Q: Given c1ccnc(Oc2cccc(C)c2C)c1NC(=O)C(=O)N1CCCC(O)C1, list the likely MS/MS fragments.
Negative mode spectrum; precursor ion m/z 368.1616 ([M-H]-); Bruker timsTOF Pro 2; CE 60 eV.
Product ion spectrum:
70.0304   15%; 80.0511   16%; 96.0448   4%; 98.0623   26%; 108.0332   37%; 121.0659   100%; 135.0200   6%; 213.1027   16%
CCS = 187.4
